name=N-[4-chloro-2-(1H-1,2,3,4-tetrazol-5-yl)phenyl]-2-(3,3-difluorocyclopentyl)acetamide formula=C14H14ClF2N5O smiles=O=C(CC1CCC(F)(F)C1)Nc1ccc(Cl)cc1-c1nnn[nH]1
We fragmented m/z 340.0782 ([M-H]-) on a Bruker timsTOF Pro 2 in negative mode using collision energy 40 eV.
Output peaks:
111.0001; 5 / 138.0113; 3 / 151.0065; 29 / 152.0264; 5 / 164.9987; 100 / 178.0068; 6 / 179.0126; 3 / 194.0232; 9 / 216.0590; 5 / 264.0609; 4 / 277.0537; 50 / 297.0610; 24
CCS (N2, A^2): 185.4
